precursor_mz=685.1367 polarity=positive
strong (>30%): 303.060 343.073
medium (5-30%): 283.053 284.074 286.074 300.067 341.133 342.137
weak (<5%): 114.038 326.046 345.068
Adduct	[2M+H]+
Neutral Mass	342.0650
Formula	C15H13F3N2O2S
Fragments	343.073 C15H14F3N2O2S+
Groups	amide; benzene ring; thiophene; trifluoromethyl
Smiles	FC(F)(F)c1ccc(CC(=O)Nc2cc(C(N)=O)sc2C)cc1
Instrument	Bruker timsTOF Pro 2
Collision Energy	40 eV
Ccs	246.5
